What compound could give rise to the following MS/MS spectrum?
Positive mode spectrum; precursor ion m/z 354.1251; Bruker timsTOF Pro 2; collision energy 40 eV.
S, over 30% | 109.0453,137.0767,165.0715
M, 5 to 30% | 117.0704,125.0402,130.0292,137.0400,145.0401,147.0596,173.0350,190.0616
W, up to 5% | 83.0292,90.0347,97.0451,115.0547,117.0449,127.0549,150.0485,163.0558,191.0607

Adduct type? [M+H]+. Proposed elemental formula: C19H16FN3O3. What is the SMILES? c12ccccc1c(C(=O)NC1CCCOc3ccc(F)cc31)n[nH]c2=O.
